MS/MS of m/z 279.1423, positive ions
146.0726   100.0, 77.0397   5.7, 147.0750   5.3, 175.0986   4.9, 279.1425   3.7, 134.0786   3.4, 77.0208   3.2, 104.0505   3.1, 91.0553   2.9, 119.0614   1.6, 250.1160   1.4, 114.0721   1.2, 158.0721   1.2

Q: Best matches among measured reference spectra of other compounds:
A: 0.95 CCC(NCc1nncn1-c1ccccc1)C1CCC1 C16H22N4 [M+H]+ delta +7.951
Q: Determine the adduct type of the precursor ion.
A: [M+H]+
Q: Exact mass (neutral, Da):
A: 278.1343
Q: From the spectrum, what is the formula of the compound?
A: C14H16F2N4
Q: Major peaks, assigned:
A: 175.0986 C9H11N4+, 146.0726 C8H8N3+, 134.0786 C6H10F2N+, 77.0397 C6H5+, 77.0208 C3H3F2+
Q: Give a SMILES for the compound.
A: CC(NCc1nncn1-c1ccccc1)C1CC1(F)F
Q: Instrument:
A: Bruker timsTOF Pro 2
Q: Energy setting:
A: 20/40/60 eV combined
Q: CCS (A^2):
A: 159.6
